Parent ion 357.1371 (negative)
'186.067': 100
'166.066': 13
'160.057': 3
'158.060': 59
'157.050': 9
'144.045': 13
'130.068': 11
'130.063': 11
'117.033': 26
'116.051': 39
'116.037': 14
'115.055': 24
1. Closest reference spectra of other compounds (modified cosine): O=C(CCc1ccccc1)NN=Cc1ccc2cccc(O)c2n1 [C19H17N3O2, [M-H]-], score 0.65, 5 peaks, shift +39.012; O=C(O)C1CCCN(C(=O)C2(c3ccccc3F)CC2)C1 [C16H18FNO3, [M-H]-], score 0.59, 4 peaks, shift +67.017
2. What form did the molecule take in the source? [M-H]-
3. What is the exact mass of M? 358.1441
4. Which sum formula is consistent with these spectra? C18H19FN4O3
5. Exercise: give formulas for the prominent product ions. 166.066 C12H8N-; 158.060 C10H8NO-; 144.045 C9H6NO-; 117.033 C8H5O-; 115.055 C9H7-
6. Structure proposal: n1nc(N)oc1C12COCC1CN(C(=O)C1(c3ccccc3F)CC1)C2
7. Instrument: Bruker timsTOF Pro 2
8. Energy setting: 60 eV
9. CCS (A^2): 182.2
